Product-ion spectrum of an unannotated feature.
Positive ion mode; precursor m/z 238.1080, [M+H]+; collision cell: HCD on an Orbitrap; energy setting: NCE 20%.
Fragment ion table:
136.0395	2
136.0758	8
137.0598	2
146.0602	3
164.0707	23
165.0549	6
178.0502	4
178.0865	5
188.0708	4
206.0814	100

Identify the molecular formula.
C12H15NO4
What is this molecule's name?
Ethopabate
Deduced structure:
CCOc1cc(NC(C)=O)ccc1C(=O)OC
